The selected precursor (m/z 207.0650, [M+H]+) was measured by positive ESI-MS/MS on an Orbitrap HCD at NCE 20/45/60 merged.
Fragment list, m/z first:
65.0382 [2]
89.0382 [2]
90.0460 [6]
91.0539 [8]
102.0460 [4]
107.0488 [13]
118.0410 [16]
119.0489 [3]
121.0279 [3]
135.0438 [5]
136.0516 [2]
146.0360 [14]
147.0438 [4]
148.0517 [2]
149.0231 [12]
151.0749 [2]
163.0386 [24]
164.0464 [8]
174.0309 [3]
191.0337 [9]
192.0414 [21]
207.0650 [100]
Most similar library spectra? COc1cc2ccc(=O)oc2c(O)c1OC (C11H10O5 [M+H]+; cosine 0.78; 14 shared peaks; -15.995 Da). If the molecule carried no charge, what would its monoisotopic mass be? 206.0579. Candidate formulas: C9H12F2OS (+0.2 ppm), C11H10O4 (-0.9 ppm), C6H11ClN4O2 (+3.3 ppm), C5H11N4O3P (+4.1 ppm). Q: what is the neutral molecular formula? C11H10O4. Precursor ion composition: C11H11O4+. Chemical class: Phenylpropanoids and polyketides > Coumarins and derivatives. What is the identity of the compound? 7,8-Dimethoxycoumarin. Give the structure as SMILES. COc1ccc2ccc(=O)oc2c1OC.
